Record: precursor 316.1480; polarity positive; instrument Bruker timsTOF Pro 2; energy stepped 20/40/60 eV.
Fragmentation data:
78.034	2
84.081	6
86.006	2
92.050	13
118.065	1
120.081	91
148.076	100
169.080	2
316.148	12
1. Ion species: [M+H]+
2. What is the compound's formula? C17H21N3OS
3. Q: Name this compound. 4-(pyridin-2-yl)-1-[2-(1,3-thiazol-2-yl)piperidin-1-yl]butan-1-one
4. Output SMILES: O=C(CCCc1ccccn1)N1CCCCC1c1nccs1
